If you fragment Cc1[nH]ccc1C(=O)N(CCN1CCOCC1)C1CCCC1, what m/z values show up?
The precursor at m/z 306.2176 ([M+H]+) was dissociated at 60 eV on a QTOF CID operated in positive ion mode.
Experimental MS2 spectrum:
108.045:1.00
151.088:0.15
80.051:0.06
114.092:0.04
Ion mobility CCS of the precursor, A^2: 174.8
